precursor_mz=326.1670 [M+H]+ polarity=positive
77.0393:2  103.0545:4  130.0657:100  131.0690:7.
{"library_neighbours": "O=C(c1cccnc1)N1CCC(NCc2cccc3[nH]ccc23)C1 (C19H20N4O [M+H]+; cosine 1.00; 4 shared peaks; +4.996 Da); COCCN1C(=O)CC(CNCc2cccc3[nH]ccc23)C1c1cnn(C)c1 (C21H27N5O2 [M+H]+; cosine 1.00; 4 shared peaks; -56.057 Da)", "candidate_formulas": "C13H28ClN3O2S (+2.0 ppm), C19H20FN3O (+2.1 ppm), C9H21F2N9S (-3.5 ppm), C18H25ClFNO (-3.5 ppm); 30 CHNOPSFCl formulas within 10 ppm", "formula": "C19H20FN3O", "smiles": "CCN(CC(=O)Nc1cccc(F)c1)Cc1ccc2[nH]ccc2c1", "instrument": "Bruker timsTOF Pro 2", "collision_energy": "20/40/60 eV combined", "ccs": "176.4"}
